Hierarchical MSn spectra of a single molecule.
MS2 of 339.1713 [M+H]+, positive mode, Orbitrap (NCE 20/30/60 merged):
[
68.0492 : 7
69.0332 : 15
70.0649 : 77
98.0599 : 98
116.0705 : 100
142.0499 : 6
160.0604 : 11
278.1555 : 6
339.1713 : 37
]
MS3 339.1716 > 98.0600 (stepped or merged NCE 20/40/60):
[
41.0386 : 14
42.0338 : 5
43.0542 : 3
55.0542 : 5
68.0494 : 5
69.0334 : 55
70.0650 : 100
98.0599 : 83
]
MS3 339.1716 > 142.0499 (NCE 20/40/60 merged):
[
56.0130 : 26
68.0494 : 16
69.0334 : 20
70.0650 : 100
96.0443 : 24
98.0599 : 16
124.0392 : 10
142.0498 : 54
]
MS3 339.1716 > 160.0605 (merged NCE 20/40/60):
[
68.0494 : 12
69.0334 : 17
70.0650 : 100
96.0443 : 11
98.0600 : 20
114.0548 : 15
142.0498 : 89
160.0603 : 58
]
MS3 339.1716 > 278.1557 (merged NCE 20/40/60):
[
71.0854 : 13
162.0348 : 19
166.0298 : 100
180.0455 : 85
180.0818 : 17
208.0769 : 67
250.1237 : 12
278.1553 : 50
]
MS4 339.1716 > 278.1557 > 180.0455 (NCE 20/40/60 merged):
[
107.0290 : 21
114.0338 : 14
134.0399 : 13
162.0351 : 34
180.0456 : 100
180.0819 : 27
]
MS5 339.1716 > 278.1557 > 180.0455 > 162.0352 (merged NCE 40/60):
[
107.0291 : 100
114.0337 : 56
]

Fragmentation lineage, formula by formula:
C17H24FN2O4+ -(C12H16FNO3)-> C5H8NO+
C17H24FN2O4+ -(C11H16FNO)-> C6H8NO3+
C17H24FN2O4+ -(CH3NO2)-> C16H21FNO2+ -(C7H14)-> C9H7FNO2+ -(H2O)-> C9H5FNO+
{"formula": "C17H23FN2O4", "smiles": "CC(C)CCOc1ccc(NC(=O)N2CCC(C(=O)O)C2)cc1F"}
